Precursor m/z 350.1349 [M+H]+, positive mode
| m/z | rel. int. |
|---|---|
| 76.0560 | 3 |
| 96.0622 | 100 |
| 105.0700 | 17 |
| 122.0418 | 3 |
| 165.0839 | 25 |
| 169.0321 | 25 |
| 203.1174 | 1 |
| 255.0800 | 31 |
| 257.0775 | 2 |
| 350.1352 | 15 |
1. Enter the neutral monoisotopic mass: 349.1272
2. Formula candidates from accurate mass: C14H21F2N3O3S (+1.3 ppm), C12H23F4N3S2 (+1.9 ppm), C17H20FN3O2S (+4.6 ppm), C15H22F2NO4P (+6.2 ppm); 74 CHNOPSFCl formulas within 10 ppm
3. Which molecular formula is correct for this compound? C14H21F2N3O3S
4. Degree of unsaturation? 5
5. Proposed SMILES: Cc1ccc(C)c(S(=O)(=O)NCCNC(=O)N(C)CC(F)F)c1
6. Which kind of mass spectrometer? Bruker timsTOF Pro 2
7. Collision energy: 20 eV
8. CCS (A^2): 177.5
